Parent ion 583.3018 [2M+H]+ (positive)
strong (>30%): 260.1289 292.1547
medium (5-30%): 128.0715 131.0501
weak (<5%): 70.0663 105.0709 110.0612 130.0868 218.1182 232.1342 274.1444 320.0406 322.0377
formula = C16H21NO4
fragments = 292.1547 C16H22NO4+, 274.1444 C16H20NO3+, 260.1289 C15H18NO3+, 131.0501 C9H7O+, 128.0715 C6H10NO2+
smiles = COCc1cccc(CC(=O)N2CCCC2CC(=O)O)c1
instrument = Bruker timsTOF Pro 2
collision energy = 20/40/60 eV combined
ccs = 222.0
